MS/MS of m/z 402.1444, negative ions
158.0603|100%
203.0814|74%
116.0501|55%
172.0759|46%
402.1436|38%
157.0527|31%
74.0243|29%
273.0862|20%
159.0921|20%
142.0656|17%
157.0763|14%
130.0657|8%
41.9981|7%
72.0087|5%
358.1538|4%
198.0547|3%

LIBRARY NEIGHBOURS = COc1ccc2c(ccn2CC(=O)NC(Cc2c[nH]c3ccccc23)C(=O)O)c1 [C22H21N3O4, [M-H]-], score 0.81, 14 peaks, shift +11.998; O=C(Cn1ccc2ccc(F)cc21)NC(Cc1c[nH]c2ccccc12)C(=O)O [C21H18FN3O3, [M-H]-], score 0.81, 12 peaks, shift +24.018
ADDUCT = [M-H]-
FORMULA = C23H21N3O4
FRAGMENTS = 203.0814 C11H11N2O2-; 172.0759 C11H10NO-; 158.0603 C10H8NO-; 157.0527 C10H7NO-; 116.0501 C8H6N-
SMILES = Cc1cc(=O)n(CC(=O)NC(Cc2c[nH]c3ccccc23)C(=O)O)c2ccccc12
INSTRUMENT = Orbitrap ID-X, MSn scans merged into one pseudo-MS2
COLLISION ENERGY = merged NCE 20/30/40/60
